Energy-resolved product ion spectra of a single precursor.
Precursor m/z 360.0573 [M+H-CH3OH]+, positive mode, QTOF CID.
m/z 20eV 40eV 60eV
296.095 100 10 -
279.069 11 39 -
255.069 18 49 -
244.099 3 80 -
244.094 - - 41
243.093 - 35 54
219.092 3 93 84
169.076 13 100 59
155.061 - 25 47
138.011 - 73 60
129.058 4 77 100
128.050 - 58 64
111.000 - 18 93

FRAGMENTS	155.061 C10H7N2+; 111.000 C6H4Cl+
FORMULA	C18H18ClN3O3S
SMILES	COCc1ccccc1NS(=O)(=O)c1cnn(-c2ccccc2Cl)c1C
NAME	1-(2-chlorophenyl)-N-[2-(methoxymethyl)phenyl]-5-methyl-1H-pyrazole-4-sulfonamide
